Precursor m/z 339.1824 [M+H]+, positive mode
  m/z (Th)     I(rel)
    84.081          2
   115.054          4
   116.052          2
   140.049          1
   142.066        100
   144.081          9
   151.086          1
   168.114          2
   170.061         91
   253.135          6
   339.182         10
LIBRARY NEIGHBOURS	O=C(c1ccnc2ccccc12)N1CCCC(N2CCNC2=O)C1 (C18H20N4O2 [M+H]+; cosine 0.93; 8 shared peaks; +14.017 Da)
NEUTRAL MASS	338.1743
FORMULA	C19H22N4O2
FRAGMENTS	253.135 C16H17N2O+; 170.061 C11H8NO+; 144.081 C10H10N+; 142.066 C10H8N+
SMILES	Cc1cc(C(=O)N2CCCC(N3CCNC3=O)C2)c2ccccc2n1
INSTRUMENT	Bruker timsTOF Pro 2
COLLISION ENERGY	40 eV
CCS	178.3
